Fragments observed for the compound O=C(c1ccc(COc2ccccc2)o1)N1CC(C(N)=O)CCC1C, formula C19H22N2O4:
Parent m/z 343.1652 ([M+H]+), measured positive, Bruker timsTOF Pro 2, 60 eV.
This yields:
mz[80.0255]=222
mz[81.0333]=1000
mz[81.0700]=120
mz[91.0544]=137
mz[97.0286]=141
mz[108.0207]=211
mz[115.0545]=320
mz[117.0701]=201
mz[127.0547]=227
mz[128.0615]=146
mz[131.0490]=103
mz[145.0650]=204
Collision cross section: 178.3
